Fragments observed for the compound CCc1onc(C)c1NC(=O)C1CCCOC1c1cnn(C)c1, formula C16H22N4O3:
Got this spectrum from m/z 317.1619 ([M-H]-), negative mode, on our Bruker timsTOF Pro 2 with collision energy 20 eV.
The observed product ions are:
317.163 100
152.059 90
125.072 72
220.110 38
276.133 8
124.027 5
96.033 4
273.170 3
